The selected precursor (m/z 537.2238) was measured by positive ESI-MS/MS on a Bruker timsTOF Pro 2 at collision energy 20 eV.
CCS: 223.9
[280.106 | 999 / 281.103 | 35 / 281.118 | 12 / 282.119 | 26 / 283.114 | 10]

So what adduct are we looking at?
[2M+Na]+
Molecular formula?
C14H15N3O2
Determine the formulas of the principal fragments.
280.106 C14H15N3NaO2+
